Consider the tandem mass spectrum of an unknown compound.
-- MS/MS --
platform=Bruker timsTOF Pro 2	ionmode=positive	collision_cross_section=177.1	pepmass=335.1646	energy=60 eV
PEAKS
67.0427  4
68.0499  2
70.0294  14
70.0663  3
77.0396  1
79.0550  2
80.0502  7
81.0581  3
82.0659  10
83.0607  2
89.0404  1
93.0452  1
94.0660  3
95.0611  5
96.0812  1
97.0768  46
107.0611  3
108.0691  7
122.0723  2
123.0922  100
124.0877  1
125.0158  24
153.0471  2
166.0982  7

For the [M+H]+ case the neutral comes to 335.1646 - 1.0073 = 334.1573 Da.
Accurate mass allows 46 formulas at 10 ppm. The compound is C17H23ClN4O (+3.8 ppm, 8 rings plus double bonds).
Fragment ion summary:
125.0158 C7H6Cl+, loss of C10H18N4O; chlorobenzyl
123.0922 C7H11N2+, loss of C10H13ClN2O
108.0691 C6H8N2+, loss of C11H16ClN2O
97.0768 C5H9N2+, loss of C12H15ClN2O
70.0294 C3H4NO+, loss of C14H20ClN3
Substructure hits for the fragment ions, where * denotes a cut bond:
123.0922 *C(C)c1cn(C)nc1C
97.0768 *c1cn(C)nc1C
70.0294 *C(=O)NC(*)C
So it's Cc1nn(C)cc1C(C)NC(=O)NC(C)(C)c1cccc(Cl)c1, which fits C17H23ClN4O.
